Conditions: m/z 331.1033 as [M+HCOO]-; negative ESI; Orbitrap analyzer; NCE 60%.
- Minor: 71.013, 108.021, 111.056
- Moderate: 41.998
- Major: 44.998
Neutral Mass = 286.1053
Formula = C13H18O7
Fragments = 44.998 CHO2-
Smiles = O(C)c1ccc(OC2OC(CO)C(O)C(O)C2O)cc1
Name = Methylarbutin
Reported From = Arctostaphylos uva-ursi
